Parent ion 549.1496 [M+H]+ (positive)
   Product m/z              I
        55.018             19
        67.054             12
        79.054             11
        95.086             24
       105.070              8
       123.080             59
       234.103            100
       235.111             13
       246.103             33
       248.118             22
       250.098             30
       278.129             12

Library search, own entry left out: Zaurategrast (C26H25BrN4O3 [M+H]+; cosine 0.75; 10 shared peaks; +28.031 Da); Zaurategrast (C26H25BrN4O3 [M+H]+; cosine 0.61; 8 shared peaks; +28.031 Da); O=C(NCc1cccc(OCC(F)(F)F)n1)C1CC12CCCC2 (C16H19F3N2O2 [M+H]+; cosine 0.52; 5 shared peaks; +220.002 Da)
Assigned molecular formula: C28H29BrN4O3
Precursor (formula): C28H30BrN4O3+
Annotated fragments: 278.129 C17H16N3O+, 248.118 C16H14N3+, 246.103 C16H12N3+, 234.103 C15H12N3+, 95.086 C7H11+, 79.054 C6H7+, 67.054 C5H7+, 55.018 C3H3O+
MS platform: Orbitrap ID-X
Which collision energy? NCE 60%
